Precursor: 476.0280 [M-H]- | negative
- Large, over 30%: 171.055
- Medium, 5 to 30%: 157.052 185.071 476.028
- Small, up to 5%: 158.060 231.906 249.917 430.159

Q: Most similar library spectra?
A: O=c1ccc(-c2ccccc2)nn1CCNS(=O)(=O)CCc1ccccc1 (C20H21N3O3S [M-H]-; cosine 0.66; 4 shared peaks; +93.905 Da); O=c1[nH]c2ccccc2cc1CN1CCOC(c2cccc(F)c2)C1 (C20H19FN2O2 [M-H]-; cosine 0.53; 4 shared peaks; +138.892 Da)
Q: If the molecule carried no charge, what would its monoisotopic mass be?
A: 477.0358
Q: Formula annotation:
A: C20H20BrN3O4S
Q: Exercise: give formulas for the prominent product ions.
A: 249.917 C6H5BrNO3S-
Q: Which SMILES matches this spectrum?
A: CCOc1ccc(Br)cc1S(=O)(=O)NCCn1nc(-c2ccccc2)ccc1=O
Q: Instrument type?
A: Orbitrap ID-X
Q: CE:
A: NCE 20/30/60 merged
